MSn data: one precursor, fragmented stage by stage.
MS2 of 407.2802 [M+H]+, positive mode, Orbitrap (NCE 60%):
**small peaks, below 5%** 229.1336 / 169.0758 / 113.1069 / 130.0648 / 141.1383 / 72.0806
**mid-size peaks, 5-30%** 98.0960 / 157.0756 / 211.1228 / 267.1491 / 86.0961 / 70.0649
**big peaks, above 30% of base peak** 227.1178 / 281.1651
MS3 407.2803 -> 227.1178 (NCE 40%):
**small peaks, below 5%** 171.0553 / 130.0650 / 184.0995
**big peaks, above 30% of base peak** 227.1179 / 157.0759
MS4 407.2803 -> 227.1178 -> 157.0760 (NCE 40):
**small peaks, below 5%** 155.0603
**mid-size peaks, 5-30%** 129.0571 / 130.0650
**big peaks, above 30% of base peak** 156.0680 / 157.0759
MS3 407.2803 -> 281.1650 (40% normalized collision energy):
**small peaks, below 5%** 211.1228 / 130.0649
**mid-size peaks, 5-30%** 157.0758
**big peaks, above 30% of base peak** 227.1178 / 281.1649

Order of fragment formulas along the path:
C25H35N4O+ -(C11H20N2)-> C14H15N2O+ -(C4H6O)-> C10H9N2+
C25H35N4O+ -(C7H14N2)-> C18H21N2O+
Formula	C25H34N4O
Smiles	CC(C)N1CCN(CC#CCOC2CCN(c3ccnc4ccccc34)CC2)CC1
